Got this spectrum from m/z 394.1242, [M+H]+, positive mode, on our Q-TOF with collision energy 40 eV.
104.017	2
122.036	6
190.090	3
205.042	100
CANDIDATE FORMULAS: C18H20FN3O4S (+2.7 ppm), C10H25ClN5O7P (-2.8 ppm), C15H21F6NO2S (-7.1 ppm); 143 CHNOPSFCl formulas within 10 ppm
FORMULA: C18H20FN3O4S
SMILES: O=C(c1nn(-c2ccc(F)cc2)cc1O)N1CCC2(CCC2)S(=O)(=O)CC1
